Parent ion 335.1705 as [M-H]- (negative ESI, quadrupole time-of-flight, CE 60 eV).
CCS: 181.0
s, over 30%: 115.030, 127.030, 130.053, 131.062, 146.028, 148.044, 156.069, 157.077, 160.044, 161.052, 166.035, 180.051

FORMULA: C17H22F2N4O
SMILES: CCNCC1CCN(C(=O)c2cccc3[nH]c(C(F)F)nc23)CC1
NAME: ({1-[2-(difluoromethyl)-1H-1,3-benzodiazole-4-carbonyl]piperidin-4-yl}methyl)(ethyl)amine
